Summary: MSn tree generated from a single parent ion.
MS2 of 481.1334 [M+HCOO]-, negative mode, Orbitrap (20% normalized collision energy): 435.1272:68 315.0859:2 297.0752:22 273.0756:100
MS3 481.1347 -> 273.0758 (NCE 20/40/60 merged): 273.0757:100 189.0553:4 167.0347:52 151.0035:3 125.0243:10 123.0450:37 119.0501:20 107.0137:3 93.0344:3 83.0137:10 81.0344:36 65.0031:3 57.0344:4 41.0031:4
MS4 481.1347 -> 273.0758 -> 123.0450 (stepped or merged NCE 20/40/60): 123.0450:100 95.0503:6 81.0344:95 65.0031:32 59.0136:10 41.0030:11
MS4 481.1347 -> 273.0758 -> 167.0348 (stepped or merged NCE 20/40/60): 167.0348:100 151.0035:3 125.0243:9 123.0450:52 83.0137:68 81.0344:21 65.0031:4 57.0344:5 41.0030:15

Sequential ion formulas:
C22H25O12- -(C7H12O7)-> C15H13O5- -(C8H6O3)-> C7H7O2-
C22H25O12- -(C7H12O7)-> C15H13O5- -(C7H6O)-> C8H7O4-
What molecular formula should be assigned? C21H24O10. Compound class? Flavonoid glycosides. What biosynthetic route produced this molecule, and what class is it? Shikimates and Phenylpropanoids / Flavonoids. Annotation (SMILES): O=C(CCc1ccc(O)cc1)c1c(O)cc(OC2OC(CO)C(O)C(O)C2O)cc1O. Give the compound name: Trilobatin.
